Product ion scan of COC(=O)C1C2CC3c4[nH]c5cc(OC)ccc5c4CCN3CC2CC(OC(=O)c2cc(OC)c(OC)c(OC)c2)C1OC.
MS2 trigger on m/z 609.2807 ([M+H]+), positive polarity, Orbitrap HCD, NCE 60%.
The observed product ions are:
S [over 30%]: 174.091 [C11H12NO+],195.065 [C10H11O4+] | M [5 to 30%]: 79.054 [C6H7+],131.073 [C9H9N+],139.075 [C8H11O2+],143.073 [C10H9N+],152.047 [C8H8O3+],159.068 [C10H9NO+],160.076 [C10H10NO+],167.070 [C9H11O3+] | W [up to 5%]: 91.054 [C7H7+],109.065 [C7H9O+],124.052 [C7H8O2+],144.081 [C10H10N+],192.102 [C11H14NO2+],251.118 [C16H15N2O+]
